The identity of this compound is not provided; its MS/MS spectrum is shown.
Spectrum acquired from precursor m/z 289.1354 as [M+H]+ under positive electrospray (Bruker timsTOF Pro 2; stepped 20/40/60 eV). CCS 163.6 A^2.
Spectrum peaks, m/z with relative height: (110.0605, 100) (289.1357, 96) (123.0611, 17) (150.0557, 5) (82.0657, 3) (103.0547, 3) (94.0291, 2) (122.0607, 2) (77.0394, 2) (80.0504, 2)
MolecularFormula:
C16H17FN2O2
Elucidated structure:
Cc1ccc(OCC(=O)NCc2ccc(C)c(F)c2)cn1
